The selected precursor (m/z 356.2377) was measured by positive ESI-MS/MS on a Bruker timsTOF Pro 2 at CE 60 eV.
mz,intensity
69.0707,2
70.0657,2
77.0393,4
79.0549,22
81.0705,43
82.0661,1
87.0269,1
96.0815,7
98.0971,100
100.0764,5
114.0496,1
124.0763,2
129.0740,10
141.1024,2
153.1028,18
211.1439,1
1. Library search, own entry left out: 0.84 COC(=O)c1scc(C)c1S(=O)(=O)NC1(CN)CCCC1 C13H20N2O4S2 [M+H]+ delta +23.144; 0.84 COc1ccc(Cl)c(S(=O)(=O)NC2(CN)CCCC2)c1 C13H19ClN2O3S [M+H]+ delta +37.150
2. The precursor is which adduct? [M+H]+
3. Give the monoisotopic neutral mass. 355.2293
4. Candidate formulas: C26H29N (+1.2 ppm), C18H33N3O2S (+3.0 ppm), C13H31F2N7S (-7.2 ppm), C15H29N7O3 (-7.8 ppm), C16H32F3N3S (+9.9 ppm); 26 CHNOPSFCl formulas within 10 ppm
5. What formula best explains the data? C18H33N3O2S
6. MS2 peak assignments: 153.1028 C8H13N2O+; 129.0740 C7H13S+; 98.0971 C6H12N+; 81.0705 C6H9+; 79.0549 C6H7+
7. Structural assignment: C1CC1(CCNC(=O)N1CCCCC1CN1CCOCC1)CSC
8. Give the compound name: N-(2-{1-[(methylsulfanyl)methyl]cyclopropyl}ethyl)-2-[(morpholin-4-yl)methyl]piperidine-1-carboxamide
